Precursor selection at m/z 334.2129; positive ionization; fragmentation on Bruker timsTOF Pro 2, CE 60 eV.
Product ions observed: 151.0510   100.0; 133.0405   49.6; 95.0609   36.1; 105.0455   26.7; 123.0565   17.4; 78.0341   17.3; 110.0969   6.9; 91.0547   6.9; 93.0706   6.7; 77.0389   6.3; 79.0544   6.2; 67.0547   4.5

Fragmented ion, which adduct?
[M+H]+
What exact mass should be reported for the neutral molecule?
333.2052
Assigned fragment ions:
151.0510 C7H7N2O2+; 133.0405 C7H5N2O+; 123.0565 C6H7N2O+; 105.0455 C6H5N2+; 95.0609 C5H7N2+
The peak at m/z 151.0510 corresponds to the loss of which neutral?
C11H21NO
Composition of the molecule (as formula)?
C18H27N3O3
Number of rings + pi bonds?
7
Assigned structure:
CCOc1ncc(C)cc1NC(=O)N1CCCC2(CCOCC2)C1
Proper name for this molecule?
N-(2-ethoxy-5-methylpyridin-3-yl)-9-oxa-2-azaspiro[5.5]undecane-2-carboxamide
